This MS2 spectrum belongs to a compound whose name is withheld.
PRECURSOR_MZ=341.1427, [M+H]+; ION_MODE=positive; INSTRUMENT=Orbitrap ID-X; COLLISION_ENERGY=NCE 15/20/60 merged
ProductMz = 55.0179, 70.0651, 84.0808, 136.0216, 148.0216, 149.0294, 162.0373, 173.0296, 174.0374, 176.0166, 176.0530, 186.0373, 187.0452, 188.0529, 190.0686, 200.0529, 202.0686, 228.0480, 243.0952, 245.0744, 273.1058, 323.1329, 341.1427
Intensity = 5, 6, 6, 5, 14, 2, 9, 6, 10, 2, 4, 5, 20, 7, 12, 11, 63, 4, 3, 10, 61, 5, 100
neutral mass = 340.1358
precursor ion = C18H21N4OS+
formula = C18H20N4OS
smiles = O=C(CCn1ccnc1)N1CCCC(c2nc3ccccc3s2)C1
